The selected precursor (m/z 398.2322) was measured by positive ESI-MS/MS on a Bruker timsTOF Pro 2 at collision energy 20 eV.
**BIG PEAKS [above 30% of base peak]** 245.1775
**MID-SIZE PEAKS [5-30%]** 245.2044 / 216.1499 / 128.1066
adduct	[M+K]+
formula	C20H33N5O
fragments	245.1775 C14H21N4+, 216.1499 C13H18N3+, 128.1066 C7H14NO+
smiles	CN(CC(O)CN1CCC(c2nccc(N3CCCC3)n2)CC1)C1CC1
